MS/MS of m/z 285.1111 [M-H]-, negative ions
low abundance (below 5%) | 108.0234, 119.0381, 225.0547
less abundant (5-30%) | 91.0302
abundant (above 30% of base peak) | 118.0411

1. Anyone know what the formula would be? C13H14N6O2
2. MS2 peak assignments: 118.0411 C6H4N3-; 91.0302 C5H3N2-
3. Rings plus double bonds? 10
4. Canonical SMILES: COCCn1ccc(NC(=O)c2ccc3nncn3c2)n1
5. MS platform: Bruker timsTOF Pro 2
6. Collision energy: 40 eV
7. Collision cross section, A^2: 173.3
